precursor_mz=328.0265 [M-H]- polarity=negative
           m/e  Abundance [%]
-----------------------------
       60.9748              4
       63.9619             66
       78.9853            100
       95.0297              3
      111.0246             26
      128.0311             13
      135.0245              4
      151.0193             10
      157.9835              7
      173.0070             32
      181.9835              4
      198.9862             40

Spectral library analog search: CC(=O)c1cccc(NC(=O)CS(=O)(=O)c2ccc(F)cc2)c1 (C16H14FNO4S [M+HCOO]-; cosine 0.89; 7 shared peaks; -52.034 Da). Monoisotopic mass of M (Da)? 329.0333. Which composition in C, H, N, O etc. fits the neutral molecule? C14H10F3NO3S. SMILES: O=C(CS(=O)(=O)c1ccc(F)cc1)Nc1ccc(F)cc1F. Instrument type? Orbitrap ID-X. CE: NCE 60.
